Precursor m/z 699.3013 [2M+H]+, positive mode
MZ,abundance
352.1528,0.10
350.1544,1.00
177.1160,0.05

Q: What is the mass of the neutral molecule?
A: 349.1460
Q: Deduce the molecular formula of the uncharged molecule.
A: C17H23N3O3S
Q: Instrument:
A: Bruker timsTOF Pro 2
Q: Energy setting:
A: 20 eV
Q: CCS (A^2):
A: 251.0
